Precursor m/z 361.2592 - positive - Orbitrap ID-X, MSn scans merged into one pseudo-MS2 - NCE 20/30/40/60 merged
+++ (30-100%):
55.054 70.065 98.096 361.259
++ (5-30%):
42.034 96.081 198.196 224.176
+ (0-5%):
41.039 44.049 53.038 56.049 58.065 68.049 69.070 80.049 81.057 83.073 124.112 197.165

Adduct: [M+H]+
Candidate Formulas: C20H32N4O2 (-1.7 ppm), C15H32F4N4O (+1.9 ppm), C13H32N10S (-3.6 ppm), C17H33FN4O3 (-4.8 ppm); 9 CHNOPSFCl formulas within 5 ppm
Formula: C20H32N4O2
Smiles: COCc1cccc(NC(=O)NC2CCN(C3CCN(C)CC3)CC2)c1
